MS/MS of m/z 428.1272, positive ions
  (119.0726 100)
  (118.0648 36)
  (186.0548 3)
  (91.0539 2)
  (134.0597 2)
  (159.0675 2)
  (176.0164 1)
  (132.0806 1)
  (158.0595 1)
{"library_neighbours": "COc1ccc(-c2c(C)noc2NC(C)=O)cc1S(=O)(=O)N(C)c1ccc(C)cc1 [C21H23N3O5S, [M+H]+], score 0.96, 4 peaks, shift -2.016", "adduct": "[M+H]+", "neutral_mass": "427.1202", "candidate_formulas": "C21H21N3O5S (-0.6 ppm), C24H17F4NO2 (+0.9 ppm), C13H25N5O7S2 (+0.9 ppm), C14H24ClFN5O5P (+2.7 ppm); 109 CHNOPSFCl formulas within 5 ppm", "formula": "C21H21N3O5S", "smiles": "COc1ccc(-c2c(C)noc2NC(C)=O)cc1S(=O)(=O)N1CCc2ccccc21", "name": "N-{4-[3-(2,3-DIHYDRO-1H-INDOLE-1-SULFONYL)-4-METHOXYPHENYL]-3-METHYL-1,2-OXAZOL-5-YL}ACETAMIDE", "instrument": "Orbitrap ID-X", "collision_energy": "NCE 60%"}
